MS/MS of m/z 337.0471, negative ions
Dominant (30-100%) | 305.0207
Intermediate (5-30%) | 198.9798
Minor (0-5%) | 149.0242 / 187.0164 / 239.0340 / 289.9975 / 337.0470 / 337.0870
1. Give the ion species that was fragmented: [M-H]-
2. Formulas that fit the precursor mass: C18H14N2OS2 (-1.1 ppm), C8H19ClN2O8S (-2.0 ppm), C20H15ClOS (+3.4 ppm), C16H15ClO6 (-4.0 ppm); 60 CHNOPSFCl formulas within 5 ppm
3. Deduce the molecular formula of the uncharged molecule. C16H15ClO6
4. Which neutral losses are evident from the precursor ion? CH4O (methanol) to 305.0207
5. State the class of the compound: Benzene and substituted derivatives / Benzophenones
6. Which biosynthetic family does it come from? Polyketides / Phloroglucinols / Acyl phloroglucinols
7. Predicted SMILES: COc1cc(O)c(C(=O)c2c(C)cc(O)cc2OC)c(O)c1Cl
8. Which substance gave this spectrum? Griseophenone B
9. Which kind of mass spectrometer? Orbitrap ID-X
10. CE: NCE 20%
